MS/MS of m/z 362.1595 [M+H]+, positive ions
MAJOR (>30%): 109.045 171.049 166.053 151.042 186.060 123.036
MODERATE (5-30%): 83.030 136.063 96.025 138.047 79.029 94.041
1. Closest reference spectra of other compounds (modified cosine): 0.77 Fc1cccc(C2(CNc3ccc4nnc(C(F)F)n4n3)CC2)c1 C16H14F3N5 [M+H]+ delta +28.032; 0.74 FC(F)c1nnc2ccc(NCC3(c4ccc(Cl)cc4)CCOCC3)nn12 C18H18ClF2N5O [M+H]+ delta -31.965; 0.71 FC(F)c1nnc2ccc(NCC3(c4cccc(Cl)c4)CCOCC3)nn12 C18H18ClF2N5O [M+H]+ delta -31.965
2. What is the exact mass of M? 361.1514
3. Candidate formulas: C15H27F4NS2 (+0.3 ppm), C18H18F3N5 (+2.2 ppm), C11H28ClN5O4S (-7.8 ppm); 68 CHNOPSFCl formulas within 10 ppm
4. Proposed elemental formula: C18H18F3N5
5. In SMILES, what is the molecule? Fc1ccc(C2(CNc3ccc4nnc(C(F)F)n4n3)CCCC2)cc1
6. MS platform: Bruker timsTOF Pro 2
7. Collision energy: 60 eV
8. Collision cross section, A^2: 181.9
